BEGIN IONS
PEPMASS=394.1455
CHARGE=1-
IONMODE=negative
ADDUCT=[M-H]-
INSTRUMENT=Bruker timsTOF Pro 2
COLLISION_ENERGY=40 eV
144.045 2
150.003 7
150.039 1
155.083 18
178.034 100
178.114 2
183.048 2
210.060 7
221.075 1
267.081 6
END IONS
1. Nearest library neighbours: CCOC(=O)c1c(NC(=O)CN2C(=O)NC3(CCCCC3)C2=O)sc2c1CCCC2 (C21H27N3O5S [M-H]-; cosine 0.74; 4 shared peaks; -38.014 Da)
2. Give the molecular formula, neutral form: C18H25N3O5S
3. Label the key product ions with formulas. 267.081 C12H15N2O3S-; 210.060 C10H12NO2S-; 178.034 C9H8NOS-; 155.083 C7H11N2O2-; 150.003 C7H4NOS-
4. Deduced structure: COC(=O)c1c(NC(=O)CN2CCC(O)(C(N)=O)CC2)sc2c1CCCC2
5. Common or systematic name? methyl 2-[2-(4-carbamoyl-4-hydroxypiperidin-1-yl)acetamido]-4,5,6,7-tetrahydro-1-benzothiophene-3-carboxylate
